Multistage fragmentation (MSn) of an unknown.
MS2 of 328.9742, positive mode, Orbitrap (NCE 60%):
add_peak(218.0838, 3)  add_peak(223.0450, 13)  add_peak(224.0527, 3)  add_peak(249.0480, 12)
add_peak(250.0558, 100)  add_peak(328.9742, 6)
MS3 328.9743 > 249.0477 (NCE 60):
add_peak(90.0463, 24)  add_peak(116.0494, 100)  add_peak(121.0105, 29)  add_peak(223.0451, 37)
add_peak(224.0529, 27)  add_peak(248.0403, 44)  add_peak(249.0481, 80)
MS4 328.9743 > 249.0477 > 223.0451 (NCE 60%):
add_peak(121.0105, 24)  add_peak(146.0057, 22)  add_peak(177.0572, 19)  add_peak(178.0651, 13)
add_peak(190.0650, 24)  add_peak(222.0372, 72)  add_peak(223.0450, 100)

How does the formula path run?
C15H10BrN2S+ -(BrH)-> C15H9N2S+ -(CN)-> C14H9NS+
Q: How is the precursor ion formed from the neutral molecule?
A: [M+H]+
Q: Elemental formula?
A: C15H9BrN2S
Q: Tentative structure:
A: Brc1ccc(-c2cn3c(n2)sc2ccccc23)cc1
